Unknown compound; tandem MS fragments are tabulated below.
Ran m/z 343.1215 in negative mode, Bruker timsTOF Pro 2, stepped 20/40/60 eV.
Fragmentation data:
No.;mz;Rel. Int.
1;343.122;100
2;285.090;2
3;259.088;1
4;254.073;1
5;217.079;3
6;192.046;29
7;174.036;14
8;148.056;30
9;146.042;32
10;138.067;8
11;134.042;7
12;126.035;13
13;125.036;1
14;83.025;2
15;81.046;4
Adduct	[M-H]-
Formula	C17H17FN4O3
Smiles	Cc1nnc(C2COCCN2C(=O)Cc2c[nH]c3ccc(F)cc23)o1
